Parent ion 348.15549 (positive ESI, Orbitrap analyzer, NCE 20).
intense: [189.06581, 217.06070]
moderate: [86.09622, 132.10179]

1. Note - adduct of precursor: [M+H]+
2. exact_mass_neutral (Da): 347.1481
3. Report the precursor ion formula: C17H22N3O5+
4. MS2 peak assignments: 217.06070 C11H9N2O3+, 189.06581 C10H9N2O2+, 132.10179 C6H14NO2+
5. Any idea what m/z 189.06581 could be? C10H9N2O2+
6. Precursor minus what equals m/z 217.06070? C6H13NO2
7. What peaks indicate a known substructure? 86.09622 = leucine/isoleucine immonium
8. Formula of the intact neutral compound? C17H21N3O5
9. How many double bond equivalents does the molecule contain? 9
10. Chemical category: Organic acids and derivatives > Carboxylic acids and derivatives
11. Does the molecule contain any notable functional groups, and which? carboxylic acid, amide, benzene ring, pyrimidine
12. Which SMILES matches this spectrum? CCC(C)C(NC(=O)C(C)n1c(=O)[nH]c2ccccc2c1=O)C(=O)O
13. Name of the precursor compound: EiM07-17663
